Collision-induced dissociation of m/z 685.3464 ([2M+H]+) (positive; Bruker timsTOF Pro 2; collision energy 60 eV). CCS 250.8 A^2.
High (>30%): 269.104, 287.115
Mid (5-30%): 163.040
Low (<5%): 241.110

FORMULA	C18H22N4O3
PRECURSOR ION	C36H45N8O6+
GROUPS	ester, amide, benzene ring
NAME	tert-butyl 3-methyl-5-{5H,6H,7H,8H-[1,2,4]triazolo[4,3-a]pyrazine-7-carbonyl}benzoate
SMILES	Cc1cc(C(=O)OC(C)(C)C)cc(C(=O)N2CCn3cnnc3C2)c1
